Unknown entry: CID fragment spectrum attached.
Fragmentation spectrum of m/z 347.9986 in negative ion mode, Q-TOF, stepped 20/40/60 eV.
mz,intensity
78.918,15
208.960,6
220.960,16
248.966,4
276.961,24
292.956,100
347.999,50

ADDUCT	[M-H]-
FRAGMENTS	220.960 C10H6BrO-; 208.960 C9H6BrO-; 78.918 Br-
FORMULA	C14H12BrN3O3
GROUPS	amide; benzene ring; furan; aryl bromide
SMILES	CCc1nonc1NC(=O)c1oc2ccc(Br)cc2c1C
